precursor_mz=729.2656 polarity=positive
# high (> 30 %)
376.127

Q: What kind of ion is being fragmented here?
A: [2M+Na]+
Q: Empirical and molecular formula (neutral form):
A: C19H19N3O4
Q: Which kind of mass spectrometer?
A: Bruker timsTOF Pro 2
Q: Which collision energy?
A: 20/40/60 eV combined
Q: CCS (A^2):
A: 247.2
